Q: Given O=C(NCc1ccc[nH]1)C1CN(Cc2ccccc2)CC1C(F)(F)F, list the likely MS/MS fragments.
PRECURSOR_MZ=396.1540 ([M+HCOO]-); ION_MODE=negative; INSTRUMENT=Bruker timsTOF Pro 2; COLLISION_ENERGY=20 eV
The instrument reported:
BIG PEAKS:
251.100, 350.148, 231.094, 271.106, 330.142
MID-SIZE PEAKS:
211.088, 310.136, 290.130
SMALL PEAKS:
112.020, 263.118
Ion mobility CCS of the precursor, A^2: 189.0
